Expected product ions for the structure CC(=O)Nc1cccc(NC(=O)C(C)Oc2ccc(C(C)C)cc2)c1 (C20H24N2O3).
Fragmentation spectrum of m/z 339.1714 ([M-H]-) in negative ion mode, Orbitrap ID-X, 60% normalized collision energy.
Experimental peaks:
107.0610:2.6 C6H7N2-;108.0450:6.4;119.0499:6.5 C8H7O-;119.0610:3.5 C7H7N2-;135.0811:100.0 C9H11O-;146.0482:6.0 C8H6N2O-;149.0717:2.5 C8H9N2O-;150.0557:5.2;161.0716:11.8 C9H9N2O-;188.0587:2.0 C10H8N2O2-;203.0824:3.4 C11H11N2O2-;225.1397:24.5;267.1505:9.1 C17H19N2O-
